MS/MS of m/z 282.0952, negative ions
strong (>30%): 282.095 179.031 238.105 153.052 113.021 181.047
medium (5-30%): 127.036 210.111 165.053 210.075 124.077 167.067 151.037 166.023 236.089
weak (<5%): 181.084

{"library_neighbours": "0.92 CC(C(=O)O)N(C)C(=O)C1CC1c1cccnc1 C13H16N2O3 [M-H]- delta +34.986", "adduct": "[M-H]-", "formula": "C14H15F2NO3", "fragments": "238.105 C13H14F2NO-; 181.047 C10H7F2O-; 179.031 C10H5F2O-; 153.052 C9H7F2-; 113.021 C6H3F2-", "smiles": "CCN(CC(=O)O)C(=O)C1CC1c1ccc(F)c(F)c1", "instrument": "Bruker timsTOF Pro 2", "collision_energy": "20 eV", "ccs": "162.8"}
